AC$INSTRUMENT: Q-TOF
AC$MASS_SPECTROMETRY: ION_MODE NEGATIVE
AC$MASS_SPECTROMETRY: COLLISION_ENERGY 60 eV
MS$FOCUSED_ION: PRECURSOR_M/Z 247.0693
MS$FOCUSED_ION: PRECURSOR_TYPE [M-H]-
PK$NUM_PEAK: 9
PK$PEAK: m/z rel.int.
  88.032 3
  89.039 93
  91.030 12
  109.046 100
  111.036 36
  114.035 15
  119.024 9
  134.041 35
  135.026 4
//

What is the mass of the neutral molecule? 248.0761. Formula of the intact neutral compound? C13H10F2N2O. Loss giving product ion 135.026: C5H5FN2. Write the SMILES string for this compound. O=C(Cc1cccc(F)c1)Nc1ccncc1F.
